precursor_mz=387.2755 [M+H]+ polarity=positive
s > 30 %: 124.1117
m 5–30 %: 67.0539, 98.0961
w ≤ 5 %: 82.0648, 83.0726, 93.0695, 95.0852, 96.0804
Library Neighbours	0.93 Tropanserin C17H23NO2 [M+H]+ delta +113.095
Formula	C22H34N4O2
Fragments	124.1117 C8H14N+; 98.0961 C6H12N+; 95.0852 C7H11+; 93.0695 C7H9+; 83.0726 C5H9N+; 82.0648 C5H8N+; 67.0539 C5H7+
Rdbe	8
Smiles	COc1cccc(CCNC(=O)N2CCN(C3CC4CCC(C3)N4C)CC2)c1
Instrument	Orbitrap ID-X
Collision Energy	60% (normalized)
